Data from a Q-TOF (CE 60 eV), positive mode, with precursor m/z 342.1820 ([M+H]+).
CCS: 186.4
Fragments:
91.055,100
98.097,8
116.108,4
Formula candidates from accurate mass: C19H23N3O3 (+2.3 ppm), C11H27N5O5S (+4.2 ppm), C14H24ClN7O (+4.8 ppm); 41 CHNOPSFCl formulas within 10 ppm. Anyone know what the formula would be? C19H23N3O3. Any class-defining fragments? 91.055 = benzyl/tropylium. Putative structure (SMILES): CC1CN(C(=O)Nc2cccn(Cc3ccccc3)c2=O)CC(C)O1.
